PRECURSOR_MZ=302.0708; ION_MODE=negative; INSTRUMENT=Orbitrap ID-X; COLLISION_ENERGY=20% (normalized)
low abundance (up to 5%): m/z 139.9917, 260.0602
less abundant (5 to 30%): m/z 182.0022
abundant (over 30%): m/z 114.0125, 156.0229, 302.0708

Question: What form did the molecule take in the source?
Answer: [M-H]-
Question: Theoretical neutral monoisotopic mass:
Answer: 303.0790
Question: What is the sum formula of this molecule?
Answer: C13H13N5O2S
Question: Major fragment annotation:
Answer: 182.0022 C6H4N3O2S-, 156.0229 C5H6N3OS-, 139.9917 C4H2N3OS-, 114.0125 C3H4N3S-
Question: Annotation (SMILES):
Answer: CC(=O)Nc1nnc(CC(=O)NN=Cc2ccccc2)s1
